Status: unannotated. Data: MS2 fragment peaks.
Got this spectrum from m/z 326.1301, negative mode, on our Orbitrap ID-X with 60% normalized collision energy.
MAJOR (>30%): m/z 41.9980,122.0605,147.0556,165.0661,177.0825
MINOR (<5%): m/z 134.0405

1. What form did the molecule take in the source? [M-H]-
2. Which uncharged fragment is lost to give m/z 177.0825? C8H7NO2
3. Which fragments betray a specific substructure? 41.9980 = cyanate
4. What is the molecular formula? C18H18FN3O2
5. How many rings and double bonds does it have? 11
6. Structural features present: amide; benzene ring; pyridine; indole; aryl fluoride
7. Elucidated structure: c1(C(=O)NCCc2c[nH]c3ccc(F)cc23)c(C)cc(C)[nH]c1=O
